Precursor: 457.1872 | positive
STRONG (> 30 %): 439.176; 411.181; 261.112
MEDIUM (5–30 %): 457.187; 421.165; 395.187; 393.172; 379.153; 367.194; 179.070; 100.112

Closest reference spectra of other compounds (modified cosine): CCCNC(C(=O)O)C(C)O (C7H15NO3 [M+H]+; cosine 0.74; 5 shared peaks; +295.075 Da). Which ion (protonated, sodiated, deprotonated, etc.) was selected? [M+H]+. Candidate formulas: C18H34ClN2O7P (+1.6 ppm), C19H21F5N8 (-2.2 ppm), C25H28O8 (+3.3 ppm); 120 CHNOPSFCl formulas within 5 ppm. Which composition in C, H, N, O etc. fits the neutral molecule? C25H28O8. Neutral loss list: H2O (water) to 439.176, CH2O2 (formic acid (or H2O + CO)) to 411.181. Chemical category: 1,4-dioxepanes. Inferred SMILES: C=C1C2(C)CC3C4(C)OC(C5OC56C4=CC(=O)OC6(C)C)C3(C)C13C(=O)OC(C)C3(O)C2=O. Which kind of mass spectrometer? Orbitrap ID-X. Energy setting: NCE 20.
